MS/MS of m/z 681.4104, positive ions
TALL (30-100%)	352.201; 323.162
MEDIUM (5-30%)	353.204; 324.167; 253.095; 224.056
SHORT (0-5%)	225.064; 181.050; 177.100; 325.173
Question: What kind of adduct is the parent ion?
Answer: [2M+Na]+
Question: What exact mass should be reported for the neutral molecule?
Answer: 329.2103
Question: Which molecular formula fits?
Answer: C19H27N3O2
Question: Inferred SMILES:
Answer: CCOc1cccc2[nH]cc(CCNC(=O)N3CCCC(C)C3)c12
Question: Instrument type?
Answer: Bruker timsTOF Pro 2
Question: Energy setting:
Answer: 60 eV
Question: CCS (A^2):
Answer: 249.5
